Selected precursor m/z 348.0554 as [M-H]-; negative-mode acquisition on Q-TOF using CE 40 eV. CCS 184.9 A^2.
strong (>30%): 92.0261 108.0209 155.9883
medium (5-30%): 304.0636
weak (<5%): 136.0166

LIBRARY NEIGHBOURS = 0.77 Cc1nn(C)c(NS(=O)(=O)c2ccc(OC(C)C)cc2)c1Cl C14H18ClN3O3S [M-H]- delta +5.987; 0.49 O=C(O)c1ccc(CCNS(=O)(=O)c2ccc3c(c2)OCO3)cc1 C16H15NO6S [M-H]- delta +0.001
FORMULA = C16H15NO6S
PRECURSOR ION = C16H14NO6S-
FRAGMENTS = 155.9883 C6H4O3S-, 108.0209 C6H4O2-, 92.0261 C6H4O-
SMILES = S(=O)(=O)(c1ccc(O)c(C(=O)O)c1)N1CCOc2ccccc2C1
